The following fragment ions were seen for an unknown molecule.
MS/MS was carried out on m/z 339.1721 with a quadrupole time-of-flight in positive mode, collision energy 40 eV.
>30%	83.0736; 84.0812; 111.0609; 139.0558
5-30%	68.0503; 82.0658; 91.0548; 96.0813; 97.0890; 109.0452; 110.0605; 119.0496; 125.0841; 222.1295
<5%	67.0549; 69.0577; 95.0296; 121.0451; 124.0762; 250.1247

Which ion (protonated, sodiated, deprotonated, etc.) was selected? [M+H]+. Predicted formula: C17H23FN2O4. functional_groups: carboxylic acid, amide, tertiary amine, benzene ring, piperidine, aryl fluoride. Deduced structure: Cc1ccc(F)c(OCC(=O)N2CCC(N(C)CC(=O)O)CC2)c1.
